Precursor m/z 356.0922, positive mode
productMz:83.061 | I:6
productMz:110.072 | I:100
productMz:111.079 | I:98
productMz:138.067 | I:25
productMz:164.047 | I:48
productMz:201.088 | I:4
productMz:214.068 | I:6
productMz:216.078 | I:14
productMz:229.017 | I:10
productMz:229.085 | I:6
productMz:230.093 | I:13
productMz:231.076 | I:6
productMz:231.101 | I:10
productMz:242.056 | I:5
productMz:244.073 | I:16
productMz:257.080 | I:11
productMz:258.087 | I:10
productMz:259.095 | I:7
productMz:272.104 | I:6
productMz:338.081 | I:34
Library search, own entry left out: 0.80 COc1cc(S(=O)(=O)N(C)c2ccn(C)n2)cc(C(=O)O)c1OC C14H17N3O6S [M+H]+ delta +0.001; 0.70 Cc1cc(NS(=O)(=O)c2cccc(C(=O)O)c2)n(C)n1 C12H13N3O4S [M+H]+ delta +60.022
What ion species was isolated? [M+H]+
Give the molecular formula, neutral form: C14H17N3O6S
Peak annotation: 338.081 C14H16N3O5S+; 229.017 C9H9O5S+; 111.079 C7H11O+; 110.072 C5H8N3+; 83.061 C4H7N2+
Identify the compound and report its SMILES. COc1cc(S(=O)(=O)Nc2cc(C)n(C)n2)cc(C(=O)O)c1OC
Instrument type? Bruker timsTOF Pro 2
Collision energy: 40 eV
